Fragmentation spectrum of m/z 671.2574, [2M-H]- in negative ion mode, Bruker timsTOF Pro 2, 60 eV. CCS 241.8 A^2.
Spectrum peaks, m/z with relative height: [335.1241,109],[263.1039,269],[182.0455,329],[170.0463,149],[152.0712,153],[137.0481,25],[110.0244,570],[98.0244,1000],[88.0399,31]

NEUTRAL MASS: 336.1321
PRECURSOR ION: C32H39N4O12-
FRAGMENTS: 182.0455 C8H8NO4-; 110.0244 C5H4NO2-; 98.0244 C4H4NO2-
FORMULA: C16H20N2O6
RDBE: 8
GROUPS: carboxylic acid; amide; lactam; methoxy; benzene ring
SMILES: COc1cc(OC)cc(N2CC(C(=O)NCCC(=O)O)CC2=O)c1
